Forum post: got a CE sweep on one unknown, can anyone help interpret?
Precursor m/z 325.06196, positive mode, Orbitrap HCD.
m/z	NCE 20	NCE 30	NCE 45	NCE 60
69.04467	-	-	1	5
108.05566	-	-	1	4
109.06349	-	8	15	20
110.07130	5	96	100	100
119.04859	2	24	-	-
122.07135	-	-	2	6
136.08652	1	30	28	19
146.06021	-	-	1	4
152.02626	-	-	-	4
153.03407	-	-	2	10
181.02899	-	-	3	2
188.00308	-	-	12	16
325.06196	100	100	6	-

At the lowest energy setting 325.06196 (C14H15Cl2N4O+) is the base peak; at the highest, 110.07130 (C5H8N3+) is.
Adduct	[M+H]+
Fragments	188.00308 C8H8Cl2N+; 136.08652 C7H10N3+; 110.07130 C5H8N3+; 109.06349 C5H7N3+
Formula	C14H14Cl2N4O
Smiles	CC(C(=O)Nc1cc(Cl)ccc1Cl)N1CCn2ccnc21
